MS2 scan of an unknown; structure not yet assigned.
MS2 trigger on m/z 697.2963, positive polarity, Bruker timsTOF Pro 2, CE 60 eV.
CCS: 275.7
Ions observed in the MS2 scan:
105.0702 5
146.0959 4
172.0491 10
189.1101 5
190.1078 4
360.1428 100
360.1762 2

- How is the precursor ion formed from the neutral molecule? [2M+Na]+
- Calculate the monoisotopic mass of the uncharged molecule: 337.1539
- m/z 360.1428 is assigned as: C18H19N5NaO2+
- What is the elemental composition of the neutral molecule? C18H19N5O2
- how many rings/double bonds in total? 12
- Substructures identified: amide, secondary amine, benzene ring, pyrazole
- What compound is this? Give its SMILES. Cn1ccc(-c2cc(C(=O)NCC3Cc4ccccc4CN3)no2)n1
